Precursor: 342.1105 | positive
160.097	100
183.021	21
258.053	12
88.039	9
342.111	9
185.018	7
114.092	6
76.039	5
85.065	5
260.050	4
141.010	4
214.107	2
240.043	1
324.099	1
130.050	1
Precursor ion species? [M+H]+. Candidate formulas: C15H20FN3OS2 (+0.1 ppm), C16H20ClNO5 (+0.7 ppm), C13H25FNO2PS2 (-4.7 ppm); 77 CHNOPSFCl formulas within 10 ppm. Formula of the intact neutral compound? C16H20ClNO5. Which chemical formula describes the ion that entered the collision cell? C16H21ClNO5+. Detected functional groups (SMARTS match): carboxylic acid, amide, benzene ring, aryl chloride. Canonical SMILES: O=C(O)CN(C(=O)CCOc1ccc(Cl)cc1)C1CCOCC1. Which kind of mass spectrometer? Bruker timsTOF Pro 2. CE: 20 eV. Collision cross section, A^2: 183.9.
